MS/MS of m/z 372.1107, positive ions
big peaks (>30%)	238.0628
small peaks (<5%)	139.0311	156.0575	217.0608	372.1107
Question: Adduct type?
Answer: [M+H]+
Question: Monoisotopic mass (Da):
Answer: 371.1037
Question: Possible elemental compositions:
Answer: C19H18ClN3O3 (-0.7 ppm), C7H18ClF4N9S (+1.0 ppm), C10H20F3NO10 (-1.4 ppm), C11H21F4NO6S (+2.3 ppm), C12H18ClN9OS (-2.5 ppm); 55 CHNOPSFCl formulas within 5 ppm
Question: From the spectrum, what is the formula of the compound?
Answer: C19H18ClN3O3
Question: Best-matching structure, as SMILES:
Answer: O=C(CCC(=O)Nc1noc2ccccc12)NCCc1ccc(Cl)cc1
Question: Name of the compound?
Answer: N-(1,2-BENZOXAZOL-3-YL)-N'-[2-(4-CHLOROPHENYL)ETHYL]BUTANEDIAMIDE
Question: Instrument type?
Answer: Orbitrap ID-X
Question: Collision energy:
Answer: 15% (normalized)
